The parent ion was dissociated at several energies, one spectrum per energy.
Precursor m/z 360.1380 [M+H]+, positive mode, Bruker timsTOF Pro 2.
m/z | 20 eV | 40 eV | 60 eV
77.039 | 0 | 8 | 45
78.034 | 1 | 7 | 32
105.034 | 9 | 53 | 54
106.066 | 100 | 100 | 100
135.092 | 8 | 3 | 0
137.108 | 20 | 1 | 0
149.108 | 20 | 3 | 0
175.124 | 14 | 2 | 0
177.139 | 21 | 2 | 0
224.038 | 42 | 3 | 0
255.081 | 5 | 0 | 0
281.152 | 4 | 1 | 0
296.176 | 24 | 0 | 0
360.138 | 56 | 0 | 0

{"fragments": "224.038 C10H10NO3S+, 137.108 C8H13N2+, 106.066 C7H8N+, 105.034 C7H5O+, 78.034 C5H4N+, 77.039 C6H5+", "formula": "C18H21N3O3S", "smiles": "CC(c1ccccn1)N(C)S(=O)(=O)C1CN(C(=O)c2ccccc2)C1", "name": "1-benzoyl-N-methyl-N-[1-(pyridin-2-yl)ethyl]azetidine-3-sulfonamide"}
